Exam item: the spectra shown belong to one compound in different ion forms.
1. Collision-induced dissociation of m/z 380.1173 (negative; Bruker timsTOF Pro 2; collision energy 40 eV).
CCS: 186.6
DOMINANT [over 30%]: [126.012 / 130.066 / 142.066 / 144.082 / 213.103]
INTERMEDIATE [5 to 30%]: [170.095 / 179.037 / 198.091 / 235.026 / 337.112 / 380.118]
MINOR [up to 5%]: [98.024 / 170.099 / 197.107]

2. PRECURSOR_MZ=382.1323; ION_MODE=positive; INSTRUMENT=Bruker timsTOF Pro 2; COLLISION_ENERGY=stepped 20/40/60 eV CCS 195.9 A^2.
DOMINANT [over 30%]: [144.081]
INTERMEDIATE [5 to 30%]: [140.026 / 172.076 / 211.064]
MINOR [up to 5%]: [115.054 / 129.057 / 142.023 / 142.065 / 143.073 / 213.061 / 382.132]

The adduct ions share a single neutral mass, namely 381.1246 from 380.1173 as [M-H]-; 381.1250 from 382.1323 as [M+H]+.
formula	C21H20ClN3O2
fragments	from the [M+H]+ precursor, 211.064 C10H12ClN2O+, 172.076 C11H10NO+, 144.081 C10H10N+, 143.073 C10H9N+, 140.026 C7H7ClN+
smiles	Cc1ccc2c(CC(=O)NC3CCN(c4ccc(Cl)cc4)C3=O)c[nH]c2c1
name	N-[1-(4-chlorophenyl)-2-oxopyrrolidin-3-yl]-2-(6-methyl-1H-indol-3-yl)acetamide
